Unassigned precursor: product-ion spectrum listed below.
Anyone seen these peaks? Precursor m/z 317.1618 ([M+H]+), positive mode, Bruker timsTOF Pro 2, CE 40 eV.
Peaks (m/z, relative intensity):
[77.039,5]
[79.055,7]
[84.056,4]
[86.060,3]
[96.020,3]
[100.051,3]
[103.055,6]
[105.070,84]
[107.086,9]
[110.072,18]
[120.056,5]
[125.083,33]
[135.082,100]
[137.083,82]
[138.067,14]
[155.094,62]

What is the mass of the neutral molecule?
316.1535
What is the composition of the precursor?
C16H21N4O3+
Note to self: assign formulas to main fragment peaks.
155.094 C6H11N4O+, 137.083 C6H9N4+, 135.082 C9H11O+, 125.083 C5H9N4+, 105.070 C8H9+
Identify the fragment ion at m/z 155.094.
C6H11N4O+
For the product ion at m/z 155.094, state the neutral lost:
C10H10O2
Can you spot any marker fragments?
77.039 = phenyl
Which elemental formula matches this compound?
C16H20N4O3
Ring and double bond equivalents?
9
Which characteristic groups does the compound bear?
amide, methoxy, benzene ring
Can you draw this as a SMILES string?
COc1ccc(C)cc1CC(=O)NC1CCOC1c1ncn[nH]1
Record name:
2-(2-methoxy-5-methylphenyl)-N-[(2R,3S)-2-(1H-1,2,4-triazol-5-yl)oxolan-3-yl]acetamide
